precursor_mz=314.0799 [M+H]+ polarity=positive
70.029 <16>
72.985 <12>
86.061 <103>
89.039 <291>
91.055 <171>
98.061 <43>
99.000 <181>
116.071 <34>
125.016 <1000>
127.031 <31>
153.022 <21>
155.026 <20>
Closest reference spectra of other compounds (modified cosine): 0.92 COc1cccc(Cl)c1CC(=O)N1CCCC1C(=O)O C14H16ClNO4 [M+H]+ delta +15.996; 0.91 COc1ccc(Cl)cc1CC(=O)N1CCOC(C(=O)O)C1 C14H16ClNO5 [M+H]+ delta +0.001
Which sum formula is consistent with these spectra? C14H16ClNO5
Annotated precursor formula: C14H17ClNO5+
Peak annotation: 125.016 C7H6Cl+; 99.000 C5H4Cl+; 91.055 C7H7+; 89.039 C7H5+; 86.061 C4H8NO+
Give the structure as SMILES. C(=O)(O)C1COCCN1C(=O)COc1ccc(Cl)c(C)c1
Instrument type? Bruker timsTOF Pro 2
Collision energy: 60 eV
Collision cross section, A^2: 173.5
